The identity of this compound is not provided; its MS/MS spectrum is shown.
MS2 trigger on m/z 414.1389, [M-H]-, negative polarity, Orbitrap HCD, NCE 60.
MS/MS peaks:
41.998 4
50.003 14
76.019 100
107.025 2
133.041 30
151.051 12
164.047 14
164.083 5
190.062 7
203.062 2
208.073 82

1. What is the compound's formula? C20H19F2N5O3
2. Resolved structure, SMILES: C1C(NC(=O)c2cnc3c(c2)c(=O)n(C)c(=O)n3C)CCN1c1ccc(F)cc1F
